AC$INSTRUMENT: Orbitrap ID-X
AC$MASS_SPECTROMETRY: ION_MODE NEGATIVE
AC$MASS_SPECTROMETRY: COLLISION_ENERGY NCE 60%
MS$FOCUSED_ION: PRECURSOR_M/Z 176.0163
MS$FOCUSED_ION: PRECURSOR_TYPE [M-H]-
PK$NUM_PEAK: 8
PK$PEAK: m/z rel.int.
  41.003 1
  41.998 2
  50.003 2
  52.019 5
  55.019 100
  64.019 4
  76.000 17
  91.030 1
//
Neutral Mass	177.0237
Formula	C6H5F2NO3
Rdbe	4
Smiles	O=C(O)Cc1coc(C(F)F)n1
